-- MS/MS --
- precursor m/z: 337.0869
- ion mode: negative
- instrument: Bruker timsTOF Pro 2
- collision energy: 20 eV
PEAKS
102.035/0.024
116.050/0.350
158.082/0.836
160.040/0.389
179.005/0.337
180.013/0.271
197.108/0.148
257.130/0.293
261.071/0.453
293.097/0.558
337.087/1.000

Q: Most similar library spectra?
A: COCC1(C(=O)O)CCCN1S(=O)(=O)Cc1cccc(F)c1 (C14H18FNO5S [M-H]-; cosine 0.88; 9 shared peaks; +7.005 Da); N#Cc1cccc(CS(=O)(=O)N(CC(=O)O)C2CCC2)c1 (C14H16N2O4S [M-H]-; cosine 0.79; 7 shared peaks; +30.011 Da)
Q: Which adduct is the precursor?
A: [M-H]-
Q: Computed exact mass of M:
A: 338.0936
Q: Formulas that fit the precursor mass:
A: C21H16F2S (+0.3 ppm), C15H18N2O5S (+1.6 ppm), C12H22ClF3O3S (+3.4 ppm), C14H19N4O2PS (-7.3 ppm); 96 CHNOPSFCl formulas within 10 ppm
Q: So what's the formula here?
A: C15H18N2O5S
Q: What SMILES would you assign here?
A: COCC1(C(=O)O)CCCN1S(=O)(=O)Cc1cccc(C#N)c1
